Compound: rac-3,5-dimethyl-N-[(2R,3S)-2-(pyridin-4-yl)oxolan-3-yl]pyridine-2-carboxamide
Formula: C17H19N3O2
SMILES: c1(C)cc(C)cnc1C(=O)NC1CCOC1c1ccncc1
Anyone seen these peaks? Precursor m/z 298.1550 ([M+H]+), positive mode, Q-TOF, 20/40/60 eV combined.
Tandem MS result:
<peaks>
79.0425: 44
80.0501: 41
106.0658: 93
120.0817: 65
130.0657: 26
133.0531: 31
134.0603: 35
146.0608: 48
148.0762: 999
151.0869: 51
298.1557: 47
</peaks>
CCS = 177.8
